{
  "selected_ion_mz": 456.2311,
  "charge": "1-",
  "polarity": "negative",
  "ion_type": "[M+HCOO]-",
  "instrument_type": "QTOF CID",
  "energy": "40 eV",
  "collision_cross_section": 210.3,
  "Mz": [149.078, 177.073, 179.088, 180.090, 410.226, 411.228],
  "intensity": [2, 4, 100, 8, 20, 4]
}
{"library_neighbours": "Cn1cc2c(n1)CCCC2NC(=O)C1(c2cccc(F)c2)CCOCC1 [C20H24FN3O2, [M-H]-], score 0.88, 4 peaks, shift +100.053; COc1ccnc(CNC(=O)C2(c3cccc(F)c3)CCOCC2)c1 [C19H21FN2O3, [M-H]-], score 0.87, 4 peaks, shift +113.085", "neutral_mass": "411.2322", "formula": "C24H30FN3O2", "fragments": "410.226 C24H29FN3O2-, 179.088 C11H12FO-, 177.073 C11H10FO-", "name": "4-(4-fluorophenyl)-N-{1-[1-(pyridin-4-yl)ethyl]piperidin-4-yl}oxane-4-carboxamide", "smiles": "CC(c1ccncc1)N1CCC(NC(=O)C2(c3ccc(F)cc3)CCOCC2)CC1"}
